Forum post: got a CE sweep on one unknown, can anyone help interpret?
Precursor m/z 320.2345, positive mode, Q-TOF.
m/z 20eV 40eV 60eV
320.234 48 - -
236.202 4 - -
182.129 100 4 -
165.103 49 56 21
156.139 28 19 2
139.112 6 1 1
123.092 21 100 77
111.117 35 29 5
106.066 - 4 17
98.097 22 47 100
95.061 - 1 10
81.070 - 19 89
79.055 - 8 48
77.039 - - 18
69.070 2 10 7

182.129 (C9H16N3O+) is most intense at low collision energy but is overtaken by 98.097 (C6H12N+) at high collision energy.
Question: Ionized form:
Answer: [M+H]+
Question: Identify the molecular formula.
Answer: C18H29N3O2
Question: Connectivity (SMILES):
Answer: Cc1nc(C2(NC(=O)C(C)CC3CCCC3)CCCCC2)no1
Question: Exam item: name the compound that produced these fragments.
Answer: 3-cyclopentyl-2-methyl-N-[1-(5-methyl-1,2,4-oxadiazol-3-yl)cyclohexyl]propanamide
